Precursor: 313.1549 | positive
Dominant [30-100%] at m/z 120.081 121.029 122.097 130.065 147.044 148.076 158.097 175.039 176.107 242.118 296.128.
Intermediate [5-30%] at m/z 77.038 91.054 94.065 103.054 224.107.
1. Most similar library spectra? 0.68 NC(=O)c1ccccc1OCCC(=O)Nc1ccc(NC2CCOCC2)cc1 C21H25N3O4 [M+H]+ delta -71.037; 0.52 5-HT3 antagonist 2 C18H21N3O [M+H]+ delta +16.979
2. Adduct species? [M+H]+
3. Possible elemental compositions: C18H20N2O3 (+0.7 ppm), C15H27ClF2S (-4.4 ppm), C16H25O4P (-4.6 ppm), C10H21FN4O6 (+10.0 ppm); 38 CHNOPSFCl formulas within 10 ppm
4. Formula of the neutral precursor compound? C18H20N2O3
5. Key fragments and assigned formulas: 242.118 C15H16NO2+; 176.107 C11H14NO+; 175.039 C10H7O3+
6. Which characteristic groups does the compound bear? amide; benzene ring
7. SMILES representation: c1(C(N)=O)ccccc1OCCC(=O)Nc1ccccc1CC
8. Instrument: Bruker timsTOF Pro 2
9. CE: stepped 20/40/60 eV
10. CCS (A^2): 174.1
